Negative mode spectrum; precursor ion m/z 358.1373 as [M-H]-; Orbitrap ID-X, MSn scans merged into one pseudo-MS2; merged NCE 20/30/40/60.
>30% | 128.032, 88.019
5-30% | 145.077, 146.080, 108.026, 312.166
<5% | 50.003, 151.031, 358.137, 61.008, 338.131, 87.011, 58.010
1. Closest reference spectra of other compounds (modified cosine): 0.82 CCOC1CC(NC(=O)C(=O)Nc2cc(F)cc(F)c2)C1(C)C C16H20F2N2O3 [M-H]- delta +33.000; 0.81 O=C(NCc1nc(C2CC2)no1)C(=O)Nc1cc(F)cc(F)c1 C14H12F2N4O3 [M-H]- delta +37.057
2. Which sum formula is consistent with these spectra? C19H19F2N3O2
3. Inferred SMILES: Cc1ccc(N2CC(CNC(=O)Nc3c(F)cccc3F)CC2=O)cc1
